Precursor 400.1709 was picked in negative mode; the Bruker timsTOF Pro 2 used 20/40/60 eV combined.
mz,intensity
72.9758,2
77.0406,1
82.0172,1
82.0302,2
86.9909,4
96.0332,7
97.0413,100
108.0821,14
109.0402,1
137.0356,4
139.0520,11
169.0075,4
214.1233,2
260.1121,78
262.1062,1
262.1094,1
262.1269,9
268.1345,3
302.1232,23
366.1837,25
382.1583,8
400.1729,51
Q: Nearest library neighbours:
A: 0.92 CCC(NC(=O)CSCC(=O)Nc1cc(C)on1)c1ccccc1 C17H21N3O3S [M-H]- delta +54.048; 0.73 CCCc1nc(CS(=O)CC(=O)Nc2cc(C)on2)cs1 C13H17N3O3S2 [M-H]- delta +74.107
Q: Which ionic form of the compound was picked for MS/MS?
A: [M-H]-
Q: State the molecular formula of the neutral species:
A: C21H27N3O3S
Q: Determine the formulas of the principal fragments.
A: 302.1232 C17H20NO2S-; 260.1121 C15H18NOS-; 139.0520 C6H7N2O2-; 108.0821 C7H10N-; 97.0413 C4H5N2O-
Q: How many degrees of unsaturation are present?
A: 10
Q: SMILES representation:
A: Cc1cc(NC(=O)CSCC(=O)NC(c2ccccc2)C2CCCCC2)no1
